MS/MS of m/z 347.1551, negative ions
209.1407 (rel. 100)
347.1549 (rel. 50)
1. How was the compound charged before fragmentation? [M-H]-
2. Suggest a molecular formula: C17H24N4O2S
3. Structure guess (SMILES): CC(C)(C)c1n[nH]c(C2CN(C(=O)CCc3cccs3)CCO2)n1
4. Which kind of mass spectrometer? Bruker timsTOF Pro 2
5. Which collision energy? 20 eV
6. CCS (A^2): 185.6
